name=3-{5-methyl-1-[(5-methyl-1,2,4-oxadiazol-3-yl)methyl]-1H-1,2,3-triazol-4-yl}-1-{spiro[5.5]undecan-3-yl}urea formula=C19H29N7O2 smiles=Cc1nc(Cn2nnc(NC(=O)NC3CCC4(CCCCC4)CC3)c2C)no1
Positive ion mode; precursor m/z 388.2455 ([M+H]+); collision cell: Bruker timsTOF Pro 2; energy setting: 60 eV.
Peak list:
67.055  0.30 = C5H7+
81.045  0.54 = C4H5N2+
81.070  0.20 = C6H9+
83.061  1.00 = C4H7N2+
95.086  0.91 = C7H11+
97.040  0.37 = C4H5N2O+
108.056  0.50
109.040  0.31
125.083  0.26
137.047  0.53 = C5H5N4O+
151.062  0.20 = C6H7N4O+
221.078  0.78 = C8H9N6O2+
Collision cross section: 209.1
